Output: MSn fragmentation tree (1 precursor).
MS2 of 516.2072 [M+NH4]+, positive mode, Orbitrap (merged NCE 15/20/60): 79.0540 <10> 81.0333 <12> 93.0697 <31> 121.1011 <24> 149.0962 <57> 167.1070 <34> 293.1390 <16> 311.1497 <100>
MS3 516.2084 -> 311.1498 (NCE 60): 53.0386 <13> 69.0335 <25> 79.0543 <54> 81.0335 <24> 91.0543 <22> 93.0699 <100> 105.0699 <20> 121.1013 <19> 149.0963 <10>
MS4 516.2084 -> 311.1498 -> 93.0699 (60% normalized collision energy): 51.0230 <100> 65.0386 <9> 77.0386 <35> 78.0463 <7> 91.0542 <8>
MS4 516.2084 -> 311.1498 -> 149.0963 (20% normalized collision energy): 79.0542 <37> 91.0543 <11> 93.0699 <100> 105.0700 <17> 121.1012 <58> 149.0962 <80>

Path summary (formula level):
C23H34NO12+ -(C7H11NO6)-> C16H23O6+ -(C9H14O6)-> C7H9+
C23H34NO12+ -(C7H11NO6)-> C16H23O6+ -(C6H10O5)-> C10H13O+
What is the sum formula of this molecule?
C23H30O12
Candidate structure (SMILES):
CC(C)(O)C1CC=C(C(=O)OCC2OC(Oc3cc(C(=O)O)cc(O)c3O)C(O)C(O)C2O)CC1
Compound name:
cypellocarpin A
Producer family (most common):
Myrtaceae
